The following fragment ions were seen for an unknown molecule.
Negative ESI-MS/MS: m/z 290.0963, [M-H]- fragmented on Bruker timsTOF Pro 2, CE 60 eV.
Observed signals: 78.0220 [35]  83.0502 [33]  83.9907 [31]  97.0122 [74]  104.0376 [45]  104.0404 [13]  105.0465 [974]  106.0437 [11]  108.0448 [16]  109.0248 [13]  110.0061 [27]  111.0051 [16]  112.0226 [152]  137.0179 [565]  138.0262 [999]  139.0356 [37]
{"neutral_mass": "291.1041", "precursor_ion": "C14H16N3O2S-", "fragments": "138.0262 C6H6N2S-, 137.0179 C6H5N2S-, 105.0465 C6H5N2-", "formula": "C14H17N3O2S", "rdbe": "8", "groups": "amide, thiazole", "smiles": "Cc1noc(C)c1CCC(=O)Nc1nc2c(s1)CCC2", "name": "N-{4H,5H,6H-cyclopenta[d][1,3]thiazol-2-yl}-3-(3,5-dimethyl-1,2-oxazol-4-yl)propanamide"}
